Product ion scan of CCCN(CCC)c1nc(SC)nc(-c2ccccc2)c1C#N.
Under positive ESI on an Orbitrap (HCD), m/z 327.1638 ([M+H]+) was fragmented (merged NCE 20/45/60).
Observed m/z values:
n	peak_mz	rel_int	Ion
1	67.029	7
2	74.005	3
3	92.024	5
4	104.049	7
5	129.044	2
6	170.071	13
7	195.066	20
8	227.038	4
9	243.069	52	C12H11N4S+
10	268.090	2	C15H14N3S+
11	285.117	45	C15H17N4S+
12	327.164	100	C18H23N4S+
